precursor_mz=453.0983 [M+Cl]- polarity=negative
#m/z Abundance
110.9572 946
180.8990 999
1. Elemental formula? C17H21F3N4O3S
2. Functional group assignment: sulfonamide, benzene ring, piperidine, trifluoromethyl
3. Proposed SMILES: CS(=O)(=O)N1CCC(c2nn(Cc3cccc(C(F)(F)F)c3)c(=O)n2C)CC1
4. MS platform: Orbitrap ID-X
5. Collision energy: 20% (normalized)
